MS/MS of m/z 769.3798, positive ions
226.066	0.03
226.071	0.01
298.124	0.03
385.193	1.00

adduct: [2M+H]+
formula: C22H25FN2O3
fragments: 385.193 C22H26FN2O3+
smiles: O=C(Nc1cc(F)ccc1OCC1CC1)c1ccc(CN2CCOCC2)cc1
name: N-[2-(cyclopropylmethoxy)-5-fluorophenyl]-4-[(morpholin-4-yl)methyl]benzamide
instrument: Bruker timsTOF Pro 2
collision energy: 40 eV
ccs: 278.5
